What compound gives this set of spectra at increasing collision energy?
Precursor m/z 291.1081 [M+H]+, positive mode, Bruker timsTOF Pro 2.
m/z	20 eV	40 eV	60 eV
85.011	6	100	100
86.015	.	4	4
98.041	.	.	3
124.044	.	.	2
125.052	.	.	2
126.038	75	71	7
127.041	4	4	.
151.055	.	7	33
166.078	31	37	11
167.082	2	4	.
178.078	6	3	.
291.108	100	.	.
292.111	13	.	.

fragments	166.078 C8H9FN3+, 126.038 C6H8NS+
formula	C14H15FN4S
smiles	Cc1nc(CNc2nc3cccc(F)c3n2C)c(C)s1
